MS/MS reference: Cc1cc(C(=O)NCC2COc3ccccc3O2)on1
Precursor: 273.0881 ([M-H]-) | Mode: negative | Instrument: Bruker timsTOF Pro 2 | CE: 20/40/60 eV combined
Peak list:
abundant (> 30 %): 109.030
less abundant (5–30 %): 108.022, 188.072
low abundance (≤ 5 %): 132.046, 188.087
Collision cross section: 167.6
